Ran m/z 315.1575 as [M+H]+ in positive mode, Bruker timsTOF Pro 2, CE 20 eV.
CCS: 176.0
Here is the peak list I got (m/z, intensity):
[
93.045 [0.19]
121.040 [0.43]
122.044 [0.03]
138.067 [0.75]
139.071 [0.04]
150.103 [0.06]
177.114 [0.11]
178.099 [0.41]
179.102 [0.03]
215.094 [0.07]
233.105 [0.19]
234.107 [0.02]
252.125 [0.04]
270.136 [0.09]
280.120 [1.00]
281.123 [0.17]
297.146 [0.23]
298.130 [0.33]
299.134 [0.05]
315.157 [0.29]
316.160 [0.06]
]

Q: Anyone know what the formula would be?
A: C15H18N6O2
Q: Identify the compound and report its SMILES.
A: Cn1nccc1C1NC(=O)CCC1NC(=O)c1cccc(N)n1
